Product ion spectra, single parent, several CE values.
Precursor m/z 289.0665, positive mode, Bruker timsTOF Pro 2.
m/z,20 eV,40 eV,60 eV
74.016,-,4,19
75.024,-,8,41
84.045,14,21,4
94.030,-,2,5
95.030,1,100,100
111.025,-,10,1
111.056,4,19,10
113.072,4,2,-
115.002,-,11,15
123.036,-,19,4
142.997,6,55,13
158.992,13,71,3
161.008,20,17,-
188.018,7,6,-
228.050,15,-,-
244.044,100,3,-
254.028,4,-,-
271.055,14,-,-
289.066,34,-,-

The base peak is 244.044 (C10H11FNO3S+) when the collision energy is low and 95.030 (C6H4F+) when it is high.
{"adduct": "[M+H]+", "fragments": "271.055 C11H12FN2O3S+; 244.044 C10H11FNO3S+; 228.050 C10H11FNO2S+; 161.008 C6H6FO2S+; 158.992 C6H4FO2S+; 142.997 C6H4FOS+; 95.030 C6H4F+; 84.045 C4H6NO+", "formula": "C11H13FN2O4S", "smiles": "NC(=O)C1(O)CCN(S(=O)(=O)c2ccccc2F)C1"}
